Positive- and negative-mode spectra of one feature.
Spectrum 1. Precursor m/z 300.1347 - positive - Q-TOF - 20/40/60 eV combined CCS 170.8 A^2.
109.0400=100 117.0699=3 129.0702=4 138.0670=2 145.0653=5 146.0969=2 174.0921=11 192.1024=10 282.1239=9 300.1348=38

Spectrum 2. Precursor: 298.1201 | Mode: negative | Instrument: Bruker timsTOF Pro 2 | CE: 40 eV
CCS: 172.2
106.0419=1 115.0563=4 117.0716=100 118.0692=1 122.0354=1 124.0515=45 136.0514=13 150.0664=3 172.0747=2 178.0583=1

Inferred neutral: 299.1274 from 300.1347 as [M+H]+; 299.1274 from 298.1201 as [M-H]-
1. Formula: C16H17N3O3
2. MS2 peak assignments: from the [M+H]+ precursor, 282.1239 C16H16N3O2+; 192.1024 C11H14NO2+; 174.0921 C11H12NO+; 145.0653 C10H9O+; 109.0400 C5H5N2O+
3. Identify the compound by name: rac-(3R,4R)-1-(5-methyl-1H-pyrazole-3-carbonyl)-4-phenylpyrrolidine-3-carboxylic acid
4. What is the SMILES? c1(C2CN(C(=O)c3cc(C)[nH]n3)CC2C(=O)O)ccccc1
